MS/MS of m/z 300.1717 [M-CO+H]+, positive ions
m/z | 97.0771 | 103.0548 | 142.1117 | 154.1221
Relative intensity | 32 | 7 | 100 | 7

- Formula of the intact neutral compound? C18H21N3O3
- Label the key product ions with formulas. 142.1117 C7H14N2O+; 97.0771 C5H9N2+
- Please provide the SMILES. Cc1ccnc2ccc(C(=O)N3CCCC(O)(CC(N)=O)C3)cc12
- MS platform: Bruker timsTOF Pro 2
- CE: stepped 20/40/60 eV
- Collision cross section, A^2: 173.5
